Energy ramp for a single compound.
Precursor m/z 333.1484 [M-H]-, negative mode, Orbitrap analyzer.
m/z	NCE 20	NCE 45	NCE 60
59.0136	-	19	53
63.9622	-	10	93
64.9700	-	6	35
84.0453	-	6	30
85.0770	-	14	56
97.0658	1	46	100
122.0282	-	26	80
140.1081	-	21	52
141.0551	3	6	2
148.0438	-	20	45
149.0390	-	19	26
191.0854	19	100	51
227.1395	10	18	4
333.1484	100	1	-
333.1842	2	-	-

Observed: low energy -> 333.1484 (C14H25N2O5S-) base peak; high energy -> 97.0658 (C6H9O-) base peak.
What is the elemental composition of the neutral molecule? C14H26N2O5S. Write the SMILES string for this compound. CCCS(=O)(=O)N1CCN(C(=O)CC(C)(C)CC(=O)O)CC1.
